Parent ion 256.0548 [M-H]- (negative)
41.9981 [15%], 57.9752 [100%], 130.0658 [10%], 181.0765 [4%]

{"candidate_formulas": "C13H11N3OS (-0.8 ppm), C10H9F2N3O3 (+3.4 ppm), C8H11F4N3S (+4.3 ppm); 10 CHNOPSFCl formulas within 5 ppm", "formula": "C13H11N3OS", "smiles": "CC1=Nc2ccccc2C1=Cc1[nH]c(=S)[nH]c1O", "name": "PKG drug G1", "instrument": "Orbitrap ID-X", "collision_energy": "NCE 60%"}
